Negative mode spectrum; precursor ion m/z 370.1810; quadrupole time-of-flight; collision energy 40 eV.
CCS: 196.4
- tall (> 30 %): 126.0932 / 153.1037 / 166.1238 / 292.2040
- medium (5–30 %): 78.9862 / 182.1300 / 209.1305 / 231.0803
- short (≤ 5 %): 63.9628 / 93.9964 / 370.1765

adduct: [M-H]-
formula: C17H29N3O4S
fragments: 292.2040 C16H26N3O2-; 166.1238 C10H16NO-; 153.1037 C8H13N2O-; 126.0932 C7H12NO-; 78.9862 CH3O2S-
smiles: CS(=O)(=O)N1CCC(CNC(=O)C2CN(C(=O)C3CCCCC3)C2)C1
